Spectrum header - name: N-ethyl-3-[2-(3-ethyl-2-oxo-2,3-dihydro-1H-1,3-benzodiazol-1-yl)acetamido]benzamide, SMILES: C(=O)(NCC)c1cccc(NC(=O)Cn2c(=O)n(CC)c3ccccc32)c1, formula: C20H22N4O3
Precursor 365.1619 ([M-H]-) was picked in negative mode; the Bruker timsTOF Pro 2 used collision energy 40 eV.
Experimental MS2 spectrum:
92.050 4.5 C6H6N-
117.046 13.8 C7H5N2-
118.030 42.0 C7H4NO-
132.033 2.6 C7H4N2O-
133.041 29.2 C7H5N2O-
161.072 100.0 C9H9N2O-
163.088 25.4 C9H11N2O-
173.073 8.2 C10H9N2O-
189.068 30.7 C10H9N2O2-
201.067 3.5 C11H9N2O2-
365.161 3.4 C20H21N4O3-
CCS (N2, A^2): 196.0
